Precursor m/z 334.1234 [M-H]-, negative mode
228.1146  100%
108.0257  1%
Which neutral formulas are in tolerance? C11H24F2NO6P (-0.8 ppm), C16H21N3O3S (+0.9 ppm), C16H21F4NS (-7.2 ppm), C15H24Cl2FN3 (-7.3 ppm), C12H17N9OS (+8.9 ppm); 57 CHNOPSFCl formulas within 10 ppm. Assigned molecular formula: C16H21N3O3S. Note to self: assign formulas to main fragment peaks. 228.1146 C13H14N3O-. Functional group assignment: amide; sulfone; benzene ring; pyrazole. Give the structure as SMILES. CC(C)c1ccc(C(=O)Nc2ccn(CCS(C)(=O)=O)n2)cc1. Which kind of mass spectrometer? Bruker timsTOF Pro 2. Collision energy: 20 eV. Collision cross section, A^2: 190.3.
